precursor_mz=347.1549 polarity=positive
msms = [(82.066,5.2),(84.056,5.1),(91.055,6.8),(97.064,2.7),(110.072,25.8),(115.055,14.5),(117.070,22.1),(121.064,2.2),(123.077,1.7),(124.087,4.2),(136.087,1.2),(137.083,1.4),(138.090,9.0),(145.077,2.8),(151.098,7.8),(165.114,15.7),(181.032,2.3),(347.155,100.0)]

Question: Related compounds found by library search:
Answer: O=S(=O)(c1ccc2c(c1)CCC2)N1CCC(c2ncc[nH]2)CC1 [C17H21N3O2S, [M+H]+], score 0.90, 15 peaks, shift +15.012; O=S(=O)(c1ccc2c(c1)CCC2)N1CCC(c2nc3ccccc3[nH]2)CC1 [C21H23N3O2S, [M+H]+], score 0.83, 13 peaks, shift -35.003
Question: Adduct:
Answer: [M+H]+
Question: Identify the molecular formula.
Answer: C17H22N4O2S
Question: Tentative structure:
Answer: Cc1nc(C2CCN(S(=O)(=O)c3ccc4c(c3)CCC4)CC2)n[nH]1
Question: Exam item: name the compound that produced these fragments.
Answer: 1-(2,3-dihydro-1H-indene-5-sulfonyl)-4-(5-methyl-1H-1,2,4-triazol-3-yl)piperidine
Question: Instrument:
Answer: Bruker timsTOF Pro 2
Question: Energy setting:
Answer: stepped 20/40/60 eV
Question: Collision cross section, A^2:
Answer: 184.2
